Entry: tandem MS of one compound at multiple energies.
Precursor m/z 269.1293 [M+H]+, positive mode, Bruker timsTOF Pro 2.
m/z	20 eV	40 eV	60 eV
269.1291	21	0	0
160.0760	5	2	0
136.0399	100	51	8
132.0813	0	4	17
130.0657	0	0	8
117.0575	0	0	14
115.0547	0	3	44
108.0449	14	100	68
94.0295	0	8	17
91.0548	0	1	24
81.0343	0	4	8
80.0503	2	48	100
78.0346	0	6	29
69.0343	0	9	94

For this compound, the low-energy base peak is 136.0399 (C7H6NO2+) and the high-energy base peak is 80.0503 (C5H6N+).
{"formula": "C16H16N2O2", "smiles": "O=C(Nc1ccc2c(c1)CCC2)c1ncoc1C1CC1"}
